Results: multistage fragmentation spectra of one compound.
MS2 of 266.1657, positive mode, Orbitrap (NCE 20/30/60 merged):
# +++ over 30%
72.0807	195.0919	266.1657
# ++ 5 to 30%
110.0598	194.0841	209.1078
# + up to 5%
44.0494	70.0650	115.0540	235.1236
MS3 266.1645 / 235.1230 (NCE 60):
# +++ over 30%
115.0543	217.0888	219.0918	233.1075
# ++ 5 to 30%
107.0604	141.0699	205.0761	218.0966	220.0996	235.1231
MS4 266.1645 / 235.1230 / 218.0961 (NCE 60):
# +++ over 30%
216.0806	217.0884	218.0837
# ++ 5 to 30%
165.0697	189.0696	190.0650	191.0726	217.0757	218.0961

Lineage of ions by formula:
C17H20N3+, minus CH5N gives C16H15N2+, minus H3N gives C16H12N+
ADDUCT: [M+H]+
FORMULA: C17H19N3
NAME: mirtazapine
SMILES: CN1CCN2c3ncccc3Cc3ccccc3C2C1
